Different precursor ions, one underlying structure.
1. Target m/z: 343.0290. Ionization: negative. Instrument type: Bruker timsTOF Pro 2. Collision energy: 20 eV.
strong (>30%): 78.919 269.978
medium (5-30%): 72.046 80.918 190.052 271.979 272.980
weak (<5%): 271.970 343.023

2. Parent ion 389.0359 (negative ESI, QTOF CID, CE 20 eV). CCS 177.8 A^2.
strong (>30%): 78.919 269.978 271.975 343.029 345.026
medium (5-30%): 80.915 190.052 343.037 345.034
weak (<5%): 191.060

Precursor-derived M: 344.0363 from 343.0290 as [M-H]-, 344.0377 from 389.0359 as [M+HCOO]-.
What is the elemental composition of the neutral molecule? C13H17BrN2O4. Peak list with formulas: from the [M+HCOO]- precursor, 343.029 C13H16BrN2O4-; 269.978 C10H9BrNO3-; 190.052 C10H8NO3-; 78.919 Br-. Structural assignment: CNC(=O)CC1(O)CCCN(C(=O)c2coc(Br)c2)C1. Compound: 2-[1-(5-bromofuran-3-carbonyl)-3-hydroxypiperidin-3-yl]-N-methylacetamide.
